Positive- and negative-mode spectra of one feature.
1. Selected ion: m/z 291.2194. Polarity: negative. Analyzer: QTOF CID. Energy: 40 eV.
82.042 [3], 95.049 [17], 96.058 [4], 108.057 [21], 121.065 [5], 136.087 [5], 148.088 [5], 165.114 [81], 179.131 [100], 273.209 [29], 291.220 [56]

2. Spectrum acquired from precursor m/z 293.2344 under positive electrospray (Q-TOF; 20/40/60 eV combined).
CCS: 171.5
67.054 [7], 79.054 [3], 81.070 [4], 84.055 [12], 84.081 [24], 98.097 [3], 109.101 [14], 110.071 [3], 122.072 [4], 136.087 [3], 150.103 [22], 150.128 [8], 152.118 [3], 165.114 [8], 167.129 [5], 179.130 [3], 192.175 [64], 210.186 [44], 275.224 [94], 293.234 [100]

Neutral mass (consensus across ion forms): 292.2267 from 291.2194 as [M-H]-; 292.2271 from 293.2344 as [M+H]+
Formula	C16H28N4O
Fragments	from the [M-H]- precursor, 273.209 C16H25N4-; 179.131 C9H15N4-; 165.114 C8H13N4-; 108.057 C5H6N3-; 95.049 C6H7O-
Smiles	Cc1nc(C2CCCCN2CC2(O)CCC(C)CC2)n[nH]1
